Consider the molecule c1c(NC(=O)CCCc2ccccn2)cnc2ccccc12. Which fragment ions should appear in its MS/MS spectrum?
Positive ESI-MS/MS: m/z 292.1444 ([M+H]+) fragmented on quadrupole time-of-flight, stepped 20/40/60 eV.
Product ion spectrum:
strong (>30%): 120.081 148.076
medium (5-30%): 92.050 128.050 145.076 292.144
weak (<5%): 78.034 106.065 118.065 181.077 274.133
Ion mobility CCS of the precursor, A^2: 173.7
